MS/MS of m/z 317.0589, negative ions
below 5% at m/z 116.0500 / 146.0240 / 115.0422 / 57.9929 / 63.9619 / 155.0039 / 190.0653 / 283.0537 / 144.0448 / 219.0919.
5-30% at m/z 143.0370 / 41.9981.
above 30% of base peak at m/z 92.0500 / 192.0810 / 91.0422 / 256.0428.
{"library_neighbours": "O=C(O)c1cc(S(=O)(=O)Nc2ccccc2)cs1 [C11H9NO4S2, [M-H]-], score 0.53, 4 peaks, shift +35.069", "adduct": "[M-H]-", "neutral_mass": "318.0674", "candidate_formulas": "C12H12F2N2O6 (-0.5 ppm), C10H21Cl2N2O3P (-1.6 ppm), C15H14N2O4S (-3.9 ppm), C9H13F3N2O7 (-4.1 ppm); 37 CHNOPSFCl formulas within 5 ppm", "formula": "C15H14N2O4S", "fragments": "256.0428 C14H10NO2S-, 92.0500 C6H6N-, 91.0422 C6H5N-", "class": "Cinnamic acids and derivatives", "smiles": "O=C(C=Cc1cccc(S(=O)(=O)Nc2ccccc2)c1)NO", "name": "Belinostat", "instrument": "Orbitrap ID-X", "collision_energy": "NCE 60"}
